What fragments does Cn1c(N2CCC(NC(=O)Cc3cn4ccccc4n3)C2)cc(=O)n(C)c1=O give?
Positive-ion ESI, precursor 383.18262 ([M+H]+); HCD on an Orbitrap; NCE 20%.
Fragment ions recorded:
159.05536, 40 | 176.08211, 3 | 208.10831, 5 |
225.13515, 2 | 383.18271, 100
